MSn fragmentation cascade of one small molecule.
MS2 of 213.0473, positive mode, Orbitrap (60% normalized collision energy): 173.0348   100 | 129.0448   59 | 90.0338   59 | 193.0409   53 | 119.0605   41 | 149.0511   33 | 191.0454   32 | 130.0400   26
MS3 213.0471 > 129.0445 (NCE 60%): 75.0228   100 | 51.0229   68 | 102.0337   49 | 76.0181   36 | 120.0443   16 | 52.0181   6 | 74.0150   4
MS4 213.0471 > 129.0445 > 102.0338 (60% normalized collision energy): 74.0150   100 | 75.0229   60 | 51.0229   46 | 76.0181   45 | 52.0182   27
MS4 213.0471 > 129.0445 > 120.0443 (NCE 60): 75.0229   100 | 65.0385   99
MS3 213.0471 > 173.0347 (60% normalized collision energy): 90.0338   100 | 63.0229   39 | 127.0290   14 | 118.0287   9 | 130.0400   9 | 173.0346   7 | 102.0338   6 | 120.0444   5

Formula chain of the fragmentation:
C9H7F2N2O2+ -(CH2F2O2)-> C8H5N2+ -(CHN)-> C7H4N+
C9H7F2N2O2+ -(F2H2)-> C9H5N2O2+
1. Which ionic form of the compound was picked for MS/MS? [M+H]+
2. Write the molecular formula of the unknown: C9H6F2N2O2
3. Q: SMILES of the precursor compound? O=C(O)c1ccc2nc(C(F)F)[nH]c2c1
